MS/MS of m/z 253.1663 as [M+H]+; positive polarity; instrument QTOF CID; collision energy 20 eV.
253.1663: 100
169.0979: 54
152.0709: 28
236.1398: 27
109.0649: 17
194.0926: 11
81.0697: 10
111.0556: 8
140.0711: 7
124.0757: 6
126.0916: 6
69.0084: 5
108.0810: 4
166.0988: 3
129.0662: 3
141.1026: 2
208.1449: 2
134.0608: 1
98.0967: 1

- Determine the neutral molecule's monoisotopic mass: 252.1586
- Which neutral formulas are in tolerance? C12H20N4O2 (+1.6 ppm), C7H21ClN8 (+5.0 ppm), C10H25N2O3P (-5.0 ppm), C11H24O6 (+6.9 ppm); 6 CHNOPSFCl formulas within 10 ppm
- Which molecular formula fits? C12H20N4O2
- Which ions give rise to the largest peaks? 236.1398 C12H18N3O2+, 194.0926 C9H12N3O2+, 126.0916 C7H12NO+, 124.0757 C7H10NO+, 111.0556 C5H7N2O+, 109.0649 C7H9O+, 81.0697 C6H9+, 69.0084 C2HN2O+
- Resolved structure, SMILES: CC(C)c1noc(N2CC(C(N)=O)CCC2C)n1
